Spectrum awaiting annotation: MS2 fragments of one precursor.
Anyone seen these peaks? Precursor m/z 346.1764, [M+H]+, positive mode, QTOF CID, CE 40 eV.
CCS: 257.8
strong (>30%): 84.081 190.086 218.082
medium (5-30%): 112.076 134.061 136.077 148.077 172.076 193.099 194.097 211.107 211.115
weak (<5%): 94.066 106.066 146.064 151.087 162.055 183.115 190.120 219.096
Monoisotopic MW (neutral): 345.1689
Product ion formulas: 218.082 C12H12NO3+; 190.086 C11H12NO2+; 172.076 C11H10NO+; 148.077 C9H10NO+; 136.077 C8H10NO+; 134.061 C8H8NO+; 112.076 C6H10NO+; 84.081 C5H10N+
How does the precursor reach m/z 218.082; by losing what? C6H12N2O
Proposed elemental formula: C18H23N3O4
Notes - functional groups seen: amide, lactam, benzene ring
Structure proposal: C1CCNC(=O)C(NC(=O)CCC(=O)N2CCOc3ccccc32)C1
